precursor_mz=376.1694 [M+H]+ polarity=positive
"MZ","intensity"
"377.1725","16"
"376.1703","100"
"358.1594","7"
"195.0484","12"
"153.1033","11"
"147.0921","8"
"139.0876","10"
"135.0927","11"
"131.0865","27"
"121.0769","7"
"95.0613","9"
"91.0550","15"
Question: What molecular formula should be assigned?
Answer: C19H25N3O3S
Question: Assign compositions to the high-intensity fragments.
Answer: 195.0484 C10H11O2S+, 153.1033 C8H13N2O+, 147.0921 C9H11N2+, 139.0876 C7H11N2O+, 135.0927 C8H11N2+, 131.0865 C10H11+, 95.0613 C5H7N2+, 91.0550 C7H7+
Question: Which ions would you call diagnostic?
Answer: 91.0550 = benzyl/tropylium
Question: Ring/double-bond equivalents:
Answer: 9
Question: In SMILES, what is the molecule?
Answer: Cn1cc(C2CN(S(=O)(=O)c3ccc4c(c3)CCCC4)CC2CO)cn1
Question: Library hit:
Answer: [(3S,4R)-4-(1-methyl-1H-pyrazol-4-yl)-1-(5,6,7,8-tetrahydronaphthalene-2-sulfonyl)pyrrolidin-3-yl]methanol
Question: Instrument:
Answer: Bruker timsTOF Pro 2
Question: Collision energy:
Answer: 20/40/60 eV combined
Question: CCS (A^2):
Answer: 197.1
